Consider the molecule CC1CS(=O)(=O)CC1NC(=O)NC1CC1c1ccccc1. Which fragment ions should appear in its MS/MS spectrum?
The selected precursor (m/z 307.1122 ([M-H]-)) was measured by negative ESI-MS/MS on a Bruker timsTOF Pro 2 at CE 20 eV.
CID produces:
peak_mz | intensity | assignment
:-: | :-: | :-:
63.9638 | 80 | O2S-
78.9866 | 419 | CH3O2S-
110.0612 | 511 | C6H8NO-
130.0656 | 295 | C9H8N-
132.0817 | 358 | C9H10N-
148.0427 | 127 | C5H10NO2S-
158.0624 | 300 | C10H8NO-
174.0241 | 105 | C6H8NO3S-
175.0876 | 253 | C10H11N2O-
201.1024 | 23 | C12H13N2O-
243.1506 | 54 | C15H19N2O-
307.1124 | 1000 | C15H19N2O3S-
Collision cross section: 174.0
